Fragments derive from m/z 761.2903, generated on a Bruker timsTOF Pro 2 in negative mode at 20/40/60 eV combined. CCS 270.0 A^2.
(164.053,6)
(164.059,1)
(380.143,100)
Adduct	[2M-H]-
Neutral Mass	381.1489
Formula	C21H20FN3O3
Rdbe	13
